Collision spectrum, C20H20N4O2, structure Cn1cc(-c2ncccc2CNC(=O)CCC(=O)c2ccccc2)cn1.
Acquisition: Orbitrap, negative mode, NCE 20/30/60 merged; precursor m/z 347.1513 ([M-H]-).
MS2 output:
41.9980 (14, CNO-), 55.0183 (14, C3H3O-), 98.0242 (11, C4H4NO2-), 131.0495 (8, C9H7O-), 133.0651 (42, C9H9O-), 156.0559 (18, C9H6N3-), 158.0602 (23, C10H8NO-), 159.0443 (18, C10H7O2-), 187.0979 (87, C10H11N4-), 251.0926 (8, C14H11N4O-), 269.1033 (62, C14H13N4O2-), 347.1499 (100, C20H19N4O2-)
